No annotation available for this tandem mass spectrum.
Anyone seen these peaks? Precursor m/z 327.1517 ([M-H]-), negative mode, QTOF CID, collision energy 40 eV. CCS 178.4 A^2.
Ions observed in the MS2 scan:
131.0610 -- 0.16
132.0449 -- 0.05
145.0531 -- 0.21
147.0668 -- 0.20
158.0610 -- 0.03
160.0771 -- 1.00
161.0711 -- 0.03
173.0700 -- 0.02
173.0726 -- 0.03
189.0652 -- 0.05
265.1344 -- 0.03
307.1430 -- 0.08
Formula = C19H21FN2O2
Groups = amide; benzene ring; aryl fluoride
Smiles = CC(=O)Nc1cccc(CNC(=O)C(C)(C)c2ccccc2F)c1
